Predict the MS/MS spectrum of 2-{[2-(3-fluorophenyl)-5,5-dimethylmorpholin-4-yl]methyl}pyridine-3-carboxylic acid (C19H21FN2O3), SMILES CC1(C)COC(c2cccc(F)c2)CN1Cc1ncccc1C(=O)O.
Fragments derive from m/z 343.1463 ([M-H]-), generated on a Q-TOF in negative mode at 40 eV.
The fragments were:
| m/z | Abundance | assignment |
| :-: | :-: | :-: |
| 137.041 | 100 | C8H6FO- |
| 95.030 | 20 | C6H4F- |
| 109.046 | 15 | C7H6F- |
| 119.061 | 12 | C7H7N2- |
| 227.099 | 5 | C14H12FN2- |
| 147.093 | 5 | C9H11N2- |
| 117.045 | 2 | C7H5N2- |
